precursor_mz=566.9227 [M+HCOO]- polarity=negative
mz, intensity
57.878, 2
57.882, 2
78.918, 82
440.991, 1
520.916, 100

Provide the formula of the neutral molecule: C20H16Br2N2O3S
Peak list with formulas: 520.916 C20H15Br2N2O3S-, 78.918 Br-
Which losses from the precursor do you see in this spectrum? CH2O2 (formic acid from the adduct) to 520.916
Give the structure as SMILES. O=C(Nc1ccc(Br)cc1)c1ccc(Br)c(S(=O)(=O)NCc2ccccc2)c1
Exam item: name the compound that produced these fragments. RS-1
MS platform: Orbitrap ID-X
Energy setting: NCE 20%
